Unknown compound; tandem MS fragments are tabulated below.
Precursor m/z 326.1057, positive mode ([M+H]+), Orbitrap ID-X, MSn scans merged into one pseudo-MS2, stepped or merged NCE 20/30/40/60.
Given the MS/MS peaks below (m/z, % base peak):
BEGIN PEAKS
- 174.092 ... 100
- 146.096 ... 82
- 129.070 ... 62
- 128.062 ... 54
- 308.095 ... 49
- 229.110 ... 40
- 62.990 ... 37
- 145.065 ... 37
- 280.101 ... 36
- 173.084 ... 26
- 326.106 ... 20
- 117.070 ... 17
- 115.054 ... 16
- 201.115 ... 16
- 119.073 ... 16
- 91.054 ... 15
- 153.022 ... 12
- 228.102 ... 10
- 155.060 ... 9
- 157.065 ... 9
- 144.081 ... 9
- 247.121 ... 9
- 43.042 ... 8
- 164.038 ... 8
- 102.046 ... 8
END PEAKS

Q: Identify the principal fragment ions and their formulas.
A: 308.095 C15H18NO4S+, 229.110 C14H15NO2+, 174.092 C11H12NO+, 146.096 C10H12N+, 145.065 C10H9O+, 129.070 C10H9+, 128.062 C10H8+, 62.990 CH3OS+
Q: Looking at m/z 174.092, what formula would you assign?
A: C11H12NO+
Q: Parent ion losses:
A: H2O (water) to 308.095
Q: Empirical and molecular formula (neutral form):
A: C15H19NO5S
Q: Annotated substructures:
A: carboxylic acid; amide; sulfone; benzene ring; pyrrolidine
Q: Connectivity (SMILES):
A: CC(C(=O)N1CC(C(=O)O)C(c2ccccc2)C1)S(C)(=O)=O
